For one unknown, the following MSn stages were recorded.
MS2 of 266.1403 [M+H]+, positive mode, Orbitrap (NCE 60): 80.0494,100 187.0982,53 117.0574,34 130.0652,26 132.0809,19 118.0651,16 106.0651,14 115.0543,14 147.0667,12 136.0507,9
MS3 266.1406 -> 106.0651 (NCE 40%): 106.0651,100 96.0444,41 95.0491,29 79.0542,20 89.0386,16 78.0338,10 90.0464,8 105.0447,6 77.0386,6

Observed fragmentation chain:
C15H16N5+ -(C8H8N4)-> C7H8N+
Molecular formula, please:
C15H15N5
Putative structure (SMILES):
Cc1cc(C#N)nc(N2CCCC2c2cccnc2)n1
